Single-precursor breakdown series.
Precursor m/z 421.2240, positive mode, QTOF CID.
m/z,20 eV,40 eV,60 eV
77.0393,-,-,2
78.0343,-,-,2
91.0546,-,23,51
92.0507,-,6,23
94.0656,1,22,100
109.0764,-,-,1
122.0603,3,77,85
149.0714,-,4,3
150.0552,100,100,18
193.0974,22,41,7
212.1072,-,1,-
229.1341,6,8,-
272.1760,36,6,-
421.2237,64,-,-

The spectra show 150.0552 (C8H8NO2+) as the strongest signal at low energy, with 94.0656 (C6H8N+) taking its place at high energy.
Adduct	[M+H]+
Fragments	272.1760 C16H22N3O+; 193.0974 C10H13N2O2+; 150.0552 C8H8NO2+; 122.0603 C7H8NO+; 94.0656 C6H8N+; 92.0507 C6H6N+; 91.0546 C7H7+
Formula	C24H28N4O3
Smiles	Cc1ccn(CC(=O)N2CCOCC2c2c(C)nn(Cc3ccccc3)c2C)c(=O)c1
